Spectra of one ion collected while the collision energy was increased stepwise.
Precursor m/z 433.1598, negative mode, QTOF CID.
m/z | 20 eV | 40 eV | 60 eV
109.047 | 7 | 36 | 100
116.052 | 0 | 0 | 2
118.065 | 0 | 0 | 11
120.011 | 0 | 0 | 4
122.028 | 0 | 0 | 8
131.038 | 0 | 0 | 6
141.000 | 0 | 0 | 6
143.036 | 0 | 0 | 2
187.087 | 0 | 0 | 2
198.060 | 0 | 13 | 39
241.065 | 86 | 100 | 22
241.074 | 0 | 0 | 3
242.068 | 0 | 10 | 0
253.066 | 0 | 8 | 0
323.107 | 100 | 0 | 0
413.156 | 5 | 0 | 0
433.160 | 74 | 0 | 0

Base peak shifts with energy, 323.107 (C15H19N2O4S-) first, then 109.047 (C7H6F-) at the top of the ramp.
ADDUCT	[M-H]-
FORMULA	C22H27FN2O4S
SMILES	CC(C)NS(=O)(=O)c1cccc(C(=O)N2CCC(O)(Cc3ccccc3F)CC2)c1
